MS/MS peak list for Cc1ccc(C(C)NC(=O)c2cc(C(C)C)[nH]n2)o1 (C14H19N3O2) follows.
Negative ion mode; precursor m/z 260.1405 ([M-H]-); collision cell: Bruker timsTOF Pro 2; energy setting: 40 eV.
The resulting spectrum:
big peaks, over 30%: 109.0773 [C6H9N2-]. mid-size peaks, 5 to 30%: 81.0457 93.0461 [C5H5N2-] 94.0535 [C5H6N2-] 83.0493 [C5H7O-]. small peaks, up to 5%: 119.0250 [C6H3N2O-] 92.0502 [C6H6N-] 152.0809 [C7H10N3O-] 158.0717 [C9H8N3-].
